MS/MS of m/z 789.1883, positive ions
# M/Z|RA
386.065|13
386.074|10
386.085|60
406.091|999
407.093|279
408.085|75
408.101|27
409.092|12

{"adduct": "[2M+Na]+", "neutral_mass": "383.1003", "formula": "C18H19F2NO4S", "instrument": "Bruker timsTOF Pro 2", "collision_energy": "stepped 20/40/60 eV", "ccs": "262.4"}
